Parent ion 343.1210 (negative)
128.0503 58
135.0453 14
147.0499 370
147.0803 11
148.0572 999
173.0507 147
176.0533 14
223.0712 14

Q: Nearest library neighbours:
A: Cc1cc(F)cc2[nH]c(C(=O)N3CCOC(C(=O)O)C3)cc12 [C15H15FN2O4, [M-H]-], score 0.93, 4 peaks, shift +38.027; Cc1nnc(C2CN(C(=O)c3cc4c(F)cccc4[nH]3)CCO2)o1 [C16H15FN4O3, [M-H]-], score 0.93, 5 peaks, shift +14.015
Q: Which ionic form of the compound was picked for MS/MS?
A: [M-H]-
Q: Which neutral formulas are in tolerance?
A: C17H17FN4O3 (-0.6 ppm), C17H20ClF3N2 (+4.5 ppm), C11H22ClFN4O5 (+5.8 ppm), C12H23F3N4S2 (-9.7 ppm); 72 CHNOPSFCl formulas within 10 ppm
Q: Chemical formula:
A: C17H17FN4O3
Q: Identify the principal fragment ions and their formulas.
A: 173.0507 C10H6FN2-; 148.0572 C9H7FN-; 128.0503 C9H6N-
Q: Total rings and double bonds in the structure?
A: 11
Q: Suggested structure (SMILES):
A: Cc1nnc(C2CN(C(=O)c3cc4c(C)cc(F)cc4[nH]3)CCO2)o1
Q: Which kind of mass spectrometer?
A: Bruker timsTOF Pro 2
Q: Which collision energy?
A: 60 eV
Q: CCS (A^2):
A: 178.9
